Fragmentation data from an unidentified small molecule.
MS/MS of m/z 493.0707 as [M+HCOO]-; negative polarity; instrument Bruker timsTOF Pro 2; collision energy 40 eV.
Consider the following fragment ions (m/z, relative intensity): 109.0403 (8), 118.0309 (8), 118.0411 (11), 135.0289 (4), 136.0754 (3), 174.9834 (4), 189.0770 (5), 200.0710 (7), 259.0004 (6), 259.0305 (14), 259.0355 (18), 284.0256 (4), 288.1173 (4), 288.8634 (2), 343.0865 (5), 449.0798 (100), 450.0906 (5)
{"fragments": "449.0798 C18H18ClN6O4S-; 284.0256 C12H6N5O2S-; 118.0411 C6H4N3-; 109.0403 C5H5N2O-", "formula": "C18H17ClN6O4S", "smiles": "NC(=O)c1cnn2c(C(=O)N3CCN(S(=O)(=O)c4ccccc4Cl)CC3)ccnc12"}
